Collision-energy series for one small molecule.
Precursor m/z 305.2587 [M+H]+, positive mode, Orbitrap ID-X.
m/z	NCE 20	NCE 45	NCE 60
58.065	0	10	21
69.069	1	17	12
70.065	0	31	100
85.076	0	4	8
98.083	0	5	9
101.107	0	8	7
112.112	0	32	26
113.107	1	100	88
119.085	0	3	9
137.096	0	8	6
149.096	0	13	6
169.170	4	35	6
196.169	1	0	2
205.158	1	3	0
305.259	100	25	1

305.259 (C19H33N2O+) is most intense at low collision energy but is overtaken by 70.065 (C4H8N+) at high collision energy.
1. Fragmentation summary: 169.170 C10H21N2+, 149.096 C10H13O+, 113.107 C6H13N2+, 112.112 C7H14N+, 70.065 C4H8N+, 69.069 C5H9+, 58.065 C3H8N+
2. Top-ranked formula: C19H32N2O
3. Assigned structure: Cc1ccc(C)c(OCCCCCN2CCN(C)CC2)c1C
